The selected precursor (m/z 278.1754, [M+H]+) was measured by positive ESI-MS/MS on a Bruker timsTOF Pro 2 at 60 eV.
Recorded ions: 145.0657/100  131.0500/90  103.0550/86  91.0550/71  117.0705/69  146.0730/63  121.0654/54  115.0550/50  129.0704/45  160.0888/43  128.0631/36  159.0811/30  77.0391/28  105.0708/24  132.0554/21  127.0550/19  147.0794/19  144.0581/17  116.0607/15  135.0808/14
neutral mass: 277.1678
diagnostic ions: 91.0550 = benzyl/tropylium
formula: C16H23NO3
groups: amide, methoxy, benzene ring
smiles: CCOCC(=O)NCC1CCCc2cc(OC)ccc21
